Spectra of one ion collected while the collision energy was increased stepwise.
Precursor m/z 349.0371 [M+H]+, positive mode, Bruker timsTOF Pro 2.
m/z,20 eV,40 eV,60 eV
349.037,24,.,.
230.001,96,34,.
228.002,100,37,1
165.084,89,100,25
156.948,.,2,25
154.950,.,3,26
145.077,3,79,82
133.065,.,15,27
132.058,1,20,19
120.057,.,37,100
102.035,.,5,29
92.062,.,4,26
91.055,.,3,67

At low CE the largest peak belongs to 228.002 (C9H11BrNO+); by high CE, 120.057 (C8H8O+) is largest.
Q: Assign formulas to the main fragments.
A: 228.002 C9H11BrNO+, 165.084 C6H11F2N2O+, 145.077 C6H10FN2O+, 133.065 C9H9O+, 120.057 C8H8O+, 102.035 C4H5FNO+, 92.062 C7H8+, 91.055 C7H7+
Q: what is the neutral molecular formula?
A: C13H15BrF2N2O2
Q: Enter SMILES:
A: CC(F)(F)CNC(=O)N1CCOc2cc(Br)ccc2C1
